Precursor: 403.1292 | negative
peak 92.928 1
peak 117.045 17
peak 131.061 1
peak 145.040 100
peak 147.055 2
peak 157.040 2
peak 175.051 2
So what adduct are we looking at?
[M+Cl]-
So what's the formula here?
C18H20N6O3
Main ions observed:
145.040 C8H5N2O-; 117.045 C7H5N2-
Structure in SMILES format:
O=C(C(O)C(O)c1nc2ccccc2[nH]1)N1CCN(c2ncccn2)CC1
Which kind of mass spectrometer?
Orbitrap ID-X
Energy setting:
NCE 60%
